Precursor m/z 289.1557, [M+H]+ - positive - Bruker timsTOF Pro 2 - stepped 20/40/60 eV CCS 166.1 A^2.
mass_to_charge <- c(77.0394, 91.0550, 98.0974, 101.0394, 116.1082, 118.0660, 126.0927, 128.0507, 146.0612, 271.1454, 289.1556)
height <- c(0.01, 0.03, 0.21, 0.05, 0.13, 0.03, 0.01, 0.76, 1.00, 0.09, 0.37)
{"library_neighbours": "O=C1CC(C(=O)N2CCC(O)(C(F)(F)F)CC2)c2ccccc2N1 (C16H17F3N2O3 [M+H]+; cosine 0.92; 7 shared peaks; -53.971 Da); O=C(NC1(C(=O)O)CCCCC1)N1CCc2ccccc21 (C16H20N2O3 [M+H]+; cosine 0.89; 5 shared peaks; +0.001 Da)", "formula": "C16H20N2O3", "diagnostic_ions": "91.0550 = benzyl/tropylium", "groups": "amide, lactam, alcohol, benzene ring, piperidine", "smiles": "CC1CN(C(=O)C2CC(=O)Nc3ccccc32)CCC1O"}
